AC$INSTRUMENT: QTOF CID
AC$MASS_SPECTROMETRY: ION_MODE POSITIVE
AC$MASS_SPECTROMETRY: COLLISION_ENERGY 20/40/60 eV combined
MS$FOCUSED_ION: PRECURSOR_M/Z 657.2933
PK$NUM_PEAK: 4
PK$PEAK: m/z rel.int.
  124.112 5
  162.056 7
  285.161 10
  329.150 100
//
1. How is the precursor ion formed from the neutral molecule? [2M+H]+
2. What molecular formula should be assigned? C18H20N2O4
3. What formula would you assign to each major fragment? 329.150 C18H21N2O4+; 285.161 C17H21N2O2+; 162.056 C9H8NO2+; 124.112 C8H14N+
4. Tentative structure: Cc1ccc2oc(C(=O)N3C(C(=O)O)CC4CCCCC43)cc2n1
